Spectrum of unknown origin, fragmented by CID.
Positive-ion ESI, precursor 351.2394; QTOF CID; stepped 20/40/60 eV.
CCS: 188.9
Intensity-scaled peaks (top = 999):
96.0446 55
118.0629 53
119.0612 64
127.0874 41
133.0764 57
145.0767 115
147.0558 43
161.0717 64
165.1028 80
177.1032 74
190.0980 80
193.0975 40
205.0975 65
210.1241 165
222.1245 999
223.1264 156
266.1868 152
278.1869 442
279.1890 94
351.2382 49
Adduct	[M+H]+
Formula	C18H30N4O3
Smiles	C(=O)(CC)NCC1CC(=O)N(C(C)(C)C)C1c1cnn(CCOC)c1
Name	N-{[(2R,3S)-1-tert-butyl-2-[1-(2-methoxyethyl)-1H-pyrazol-4-yl]-5-oxopyrrolidin-3-yl]methyl}propanamide
